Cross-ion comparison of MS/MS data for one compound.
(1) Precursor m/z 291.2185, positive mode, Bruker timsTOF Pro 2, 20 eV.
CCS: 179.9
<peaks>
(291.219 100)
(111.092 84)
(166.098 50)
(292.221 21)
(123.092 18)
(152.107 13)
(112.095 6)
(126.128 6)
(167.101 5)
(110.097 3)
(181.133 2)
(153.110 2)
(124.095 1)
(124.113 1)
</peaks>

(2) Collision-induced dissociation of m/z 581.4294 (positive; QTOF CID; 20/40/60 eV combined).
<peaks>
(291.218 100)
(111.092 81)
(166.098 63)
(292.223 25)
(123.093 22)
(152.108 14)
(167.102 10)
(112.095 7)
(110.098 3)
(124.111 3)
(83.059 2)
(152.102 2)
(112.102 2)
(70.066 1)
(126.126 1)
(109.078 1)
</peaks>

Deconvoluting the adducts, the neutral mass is 290.2112 from 291.2185 as [M+H]+, 290.2111 from 581.4294 as [2M+H]+.
formula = C16H26N4O
fragments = from the [2M+H]+ precursor, 291.218 C16H27N4O+, 166.098 C8H12N3O+, 152.108 C9H14NO+, 123.093 C7H11N2+, 111.092 C6H11N2+
smiles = CCc1nn(C)cc1CNC(=O)N1CCCC(C2CC2)C1
